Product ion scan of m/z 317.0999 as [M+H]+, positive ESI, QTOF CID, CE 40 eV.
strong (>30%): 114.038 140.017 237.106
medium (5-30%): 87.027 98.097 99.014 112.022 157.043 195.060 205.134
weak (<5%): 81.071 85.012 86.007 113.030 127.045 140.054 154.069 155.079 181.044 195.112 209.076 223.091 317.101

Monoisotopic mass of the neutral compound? 316.0915
Deduce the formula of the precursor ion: C13H21N2O3S2+
Fragmentation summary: 237.106 C12H17N2OS+, 195.060 C9H11N2OS+, 157.043 C6H9N2OS+, 140.017 C6H6NOS+, 114.038 C5H8NS+, 112.022 C5H6NS+, 99.014 C4H5NS+, 98.097 C6H12N+
Formula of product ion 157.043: C6H9N2OS+
m/z 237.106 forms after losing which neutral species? CH4O2S
Which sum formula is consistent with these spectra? C13H20N2O3S2
Degree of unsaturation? 5
Does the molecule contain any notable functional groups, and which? amide, thiazole
Any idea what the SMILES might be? C1CC(S(C)(=O)=O)CCC1NC(=O)c1scnc1CC
